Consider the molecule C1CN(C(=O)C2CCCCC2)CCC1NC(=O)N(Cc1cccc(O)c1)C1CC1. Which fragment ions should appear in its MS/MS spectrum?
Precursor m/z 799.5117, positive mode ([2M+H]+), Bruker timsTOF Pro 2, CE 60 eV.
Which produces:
m/z 164.108=1000, 107.049=458, 290.187=303, 192.141=144, 127.085=114, 237.163=103, 211.178=89.
CCS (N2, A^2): 285.7
